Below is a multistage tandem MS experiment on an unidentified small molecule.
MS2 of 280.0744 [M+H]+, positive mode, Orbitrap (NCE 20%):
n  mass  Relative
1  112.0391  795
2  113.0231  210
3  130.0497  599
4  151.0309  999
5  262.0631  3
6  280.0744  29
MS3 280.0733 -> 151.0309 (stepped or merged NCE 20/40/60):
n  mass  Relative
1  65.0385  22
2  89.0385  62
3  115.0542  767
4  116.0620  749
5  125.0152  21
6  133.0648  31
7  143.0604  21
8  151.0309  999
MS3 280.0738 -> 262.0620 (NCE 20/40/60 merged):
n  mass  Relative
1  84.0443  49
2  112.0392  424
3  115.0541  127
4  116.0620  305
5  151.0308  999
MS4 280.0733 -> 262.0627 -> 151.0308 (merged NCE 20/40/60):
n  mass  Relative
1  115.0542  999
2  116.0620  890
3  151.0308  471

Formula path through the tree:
C14H15ClNO3+ -(C5H7NO3)-> C9H8Cl+
C14H15ClNO3+ -(H2O)-> C14H13ClNO2+ -(C5H5NO2)-> C9H8Cl+
FORMULA	C14H14ClNO3
SMILES	O=C(O)C1CC1C(=O)NC1CCc2c(Cl)cccc21
